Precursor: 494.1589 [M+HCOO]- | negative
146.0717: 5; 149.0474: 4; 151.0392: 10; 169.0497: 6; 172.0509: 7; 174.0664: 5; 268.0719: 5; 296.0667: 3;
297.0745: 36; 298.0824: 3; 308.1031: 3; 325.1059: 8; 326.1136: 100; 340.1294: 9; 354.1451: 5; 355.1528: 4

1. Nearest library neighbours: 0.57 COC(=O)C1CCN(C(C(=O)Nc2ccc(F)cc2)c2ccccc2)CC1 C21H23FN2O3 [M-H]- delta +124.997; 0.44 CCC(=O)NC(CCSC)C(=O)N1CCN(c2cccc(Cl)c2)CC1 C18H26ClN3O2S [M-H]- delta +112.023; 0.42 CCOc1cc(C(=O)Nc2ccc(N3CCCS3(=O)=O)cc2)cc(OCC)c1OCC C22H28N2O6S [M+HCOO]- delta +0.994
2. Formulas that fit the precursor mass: C15H30Cl2FN5O5 (-0.2 ppm), C21H27N3O6S (-3.0 ppm), C21H24F5NO4 (-4.1 ppm); 102 CHNOPSFCl formulas within 5 ppm
3. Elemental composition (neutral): C21H27N3O6S
4. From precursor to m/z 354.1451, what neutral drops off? C3H8O4S
5. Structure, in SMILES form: CCOc1cc(C(=O)Nc2ccc3c(c2)N(C)S(=O)(=O)N3C)cc(OCC)c1OCC
6. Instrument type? Orbitrap ID-X
7. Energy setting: NCE 60%
